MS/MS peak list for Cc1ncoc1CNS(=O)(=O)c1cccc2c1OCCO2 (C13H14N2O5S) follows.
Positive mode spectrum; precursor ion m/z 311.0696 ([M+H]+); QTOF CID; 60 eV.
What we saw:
[135.0438, 2%] [111.0558, 8%] [110.9908, 6%] [107.0130, 100%] [96.0446, 12%] [84.0451, 7%] [83.0611, 36%] [82.9958, 4%] [79.0182, 11%] [77.0390, 9%] [68.0499, 2%]
CCS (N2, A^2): 171.0
